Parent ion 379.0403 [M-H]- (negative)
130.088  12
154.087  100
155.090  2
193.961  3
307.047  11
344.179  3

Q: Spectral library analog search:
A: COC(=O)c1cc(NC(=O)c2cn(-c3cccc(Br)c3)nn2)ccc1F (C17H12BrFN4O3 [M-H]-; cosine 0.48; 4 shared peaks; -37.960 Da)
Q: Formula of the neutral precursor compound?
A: C15H17BrN4O3
Q: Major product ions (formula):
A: 130.088 C6H12NO2-
Q: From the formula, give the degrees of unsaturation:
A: 9
Q: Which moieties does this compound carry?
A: carboxylic acid, amide, benzene ring, aryl bromide
Q: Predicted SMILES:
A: CC(C)N(CCC(=O)O)C(=O)c1cn(-c2ccccc2Br)nn1
Q: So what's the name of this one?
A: 3-{1-[1-(2-bromophenyl)-1H-1,2,3-triazol-4-yl]-N-(propan-2-yl)formamido}propanoic acid
Q: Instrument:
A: Bruker timsTOF Pro 2
Q: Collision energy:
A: 20 eV
Q: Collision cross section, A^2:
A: 189.0
